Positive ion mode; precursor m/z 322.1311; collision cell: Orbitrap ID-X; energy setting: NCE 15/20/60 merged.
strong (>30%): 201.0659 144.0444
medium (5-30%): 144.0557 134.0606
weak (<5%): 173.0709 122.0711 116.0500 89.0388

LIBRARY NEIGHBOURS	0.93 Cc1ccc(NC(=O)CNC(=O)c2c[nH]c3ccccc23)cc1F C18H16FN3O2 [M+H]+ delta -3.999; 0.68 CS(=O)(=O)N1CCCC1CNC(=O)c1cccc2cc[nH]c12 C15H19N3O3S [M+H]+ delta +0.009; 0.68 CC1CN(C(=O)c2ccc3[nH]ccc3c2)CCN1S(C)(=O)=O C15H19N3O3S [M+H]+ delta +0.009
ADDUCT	[M+H]+
NEUTRAL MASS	321.1226
CANDIDATE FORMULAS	C13H23NO6S (-2.4 ppm), C10H20F4N3O2P (+2.8 ppm), C9H17ClFN9O (+3.0 ppm), C17H15N5O2 (+3.9 ppm); 22 CHNOPSFCl formulas within 5 ppm
FORMULA	C17H15N5O2
FRAGMENTS	173.0709 C10H9N2O+, 144.0557 C8H6N3+, 144.0444 C9H6NO+
GROUPS	amide, benzene ring, indole
SMILES	Cn1cccc1-c1noc(CNC(=O)c2ccc3[nH]ccc3c2)n1
